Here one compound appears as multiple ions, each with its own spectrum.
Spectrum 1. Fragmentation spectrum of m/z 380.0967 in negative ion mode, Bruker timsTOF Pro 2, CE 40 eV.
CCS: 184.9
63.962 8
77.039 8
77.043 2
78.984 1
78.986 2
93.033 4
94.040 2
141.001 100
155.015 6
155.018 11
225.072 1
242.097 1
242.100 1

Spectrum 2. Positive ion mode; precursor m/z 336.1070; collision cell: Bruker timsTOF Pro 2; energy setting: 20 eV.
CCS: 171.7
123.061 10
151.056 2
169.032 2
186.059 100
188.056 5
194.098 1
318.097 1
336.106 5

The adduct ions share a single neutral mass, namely 335.0985 from 380.0967 as [M+HCOO]-, 335.0997 from 336.1070 as [M+H]+.
1. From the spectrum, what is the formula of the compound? C17H18FNO3S
2. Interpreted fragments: from the [M+HCOO]- precursor, 155.018 C7H7O2S-, 141.001 C6H5O2S-, 77.039 C6H5-, 63.962 O2S-
3. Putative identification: N-[2-(benzenesulfonyl)ethyl]-3-(3-fluorophenyl)propanamide
4. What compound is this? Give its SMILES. O=C(CCc1cccc(F)c1)NCCS(=O)(=O)c1ccccc1
